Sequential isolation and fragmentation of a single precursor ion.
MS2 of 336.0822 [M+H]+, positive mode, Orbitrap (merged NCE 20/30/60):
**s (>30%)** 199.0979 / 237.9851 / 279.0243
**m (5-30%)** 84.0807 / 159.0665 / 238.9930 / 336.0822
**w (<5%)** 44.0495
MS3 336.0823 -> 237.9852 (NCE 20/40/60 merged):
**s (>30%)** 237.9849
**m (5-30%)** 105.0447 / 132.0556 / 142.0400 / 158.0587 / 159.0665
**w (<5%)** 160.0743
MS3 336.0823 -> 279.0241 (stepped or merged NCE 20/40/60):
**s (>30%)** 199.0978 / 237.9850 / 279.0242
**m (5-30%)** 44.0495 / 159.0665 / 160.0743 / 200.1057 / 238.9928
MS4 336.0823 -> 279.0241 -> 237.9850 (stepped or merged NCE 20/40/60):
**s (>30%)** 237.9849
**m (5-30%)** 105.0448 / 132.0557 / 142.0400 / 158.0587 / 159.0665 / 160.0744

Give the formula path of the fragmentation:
C14H19BrN5+ -(C6H12N)-> C8H7BrN4+
C14H19BrN5+ -(C3H7N)-> C11H12BrN4+ -(C3H5)-> C8H7BrN4+
- Which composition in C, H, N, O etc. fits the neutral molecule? C14H18BrN5
- Elucidated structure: CN1CCN(c2ncnc3c2c(Br)cn3C2CC2)CC1
